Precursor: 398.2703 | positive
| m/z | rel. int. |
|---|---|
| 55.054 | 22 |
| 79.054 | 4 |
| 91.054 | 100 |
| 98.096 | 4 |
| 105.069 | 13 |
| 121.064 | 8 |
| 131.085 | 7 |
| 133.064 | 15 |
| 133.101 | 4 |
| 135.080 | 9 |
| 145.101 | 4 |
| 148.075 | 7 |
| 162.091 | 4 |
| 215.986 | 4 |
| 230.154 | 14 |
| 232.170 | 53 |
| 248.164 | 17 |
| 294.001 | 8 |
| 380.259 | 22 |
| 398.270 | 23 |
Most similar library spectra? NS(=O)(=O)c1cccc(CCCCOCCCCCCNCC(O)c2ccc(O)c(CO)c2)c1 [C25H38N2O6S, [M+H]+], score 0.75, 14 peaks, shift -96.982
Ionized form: [M+H-H2O]+
Neutral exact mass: 415.2723
Which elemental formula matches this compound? C25H37NO4
How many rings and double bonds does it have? 8
Ontology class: Benzene and substituted derivatives / Benzyl alcohols
Substructures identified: phenol; alcohol; secondary amine; benzene ring
What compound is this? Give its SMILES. OCc1cc(C(O)CNCCCCCCOCCCCc2ccccc2)ccc1O
What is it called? salmeterol
MS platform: Orbitrap ID-X
CE: merged NCE 20/30/60
